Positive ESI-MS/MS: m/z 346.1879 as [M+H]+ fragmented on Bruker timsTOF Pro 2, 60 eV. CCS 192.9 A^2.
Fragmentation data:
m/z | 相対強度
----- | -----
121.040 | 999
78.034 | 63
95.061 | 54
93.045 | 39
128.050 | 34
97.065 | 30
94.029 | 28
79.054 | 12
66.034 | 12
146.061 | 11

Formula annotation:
C17H23N5O3
SMILES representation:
CC(C)c1noc(C(NC(=O)Nc2cccnc2)C2CCOCC2)n1
